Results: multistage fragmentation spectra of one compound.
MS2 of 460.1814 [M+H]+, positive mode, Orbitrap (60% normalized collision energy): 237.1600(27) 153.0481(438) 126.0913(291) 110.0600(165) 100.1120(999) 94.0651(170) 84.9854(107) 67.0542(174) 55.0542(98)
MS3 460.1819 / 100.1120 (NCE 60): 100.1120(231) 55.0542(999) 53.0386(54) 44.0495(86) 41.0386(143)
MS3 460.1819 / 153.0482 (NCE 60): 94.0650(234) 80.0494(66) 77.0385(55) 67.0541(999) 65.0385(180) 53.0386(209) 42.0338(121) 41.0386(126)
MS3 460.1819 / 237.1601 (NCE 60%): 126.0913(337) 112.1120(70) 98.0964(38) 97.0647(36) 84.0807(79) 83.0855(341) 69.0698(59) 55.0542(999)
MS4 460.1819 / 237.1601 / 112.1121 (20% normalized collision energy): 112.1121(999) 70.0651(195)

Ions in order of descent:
C22H27FN5O3S+, minus C16H13FN4O3S gives C6H14N+
C22H27FN5O3S+, minus C9H6FN3OS gives C13H21N2O2+, minus C6H7NO2 gives C7H14N+
What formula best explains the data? C22H26FN5O3S
Chemical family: Anilides
Which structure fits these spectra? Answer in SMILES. CC1CCN(C(=O)C2CCCN(C(=O)c3nnc(C(=O)Nc4ccc(F)cc4)s3)C2)CC1
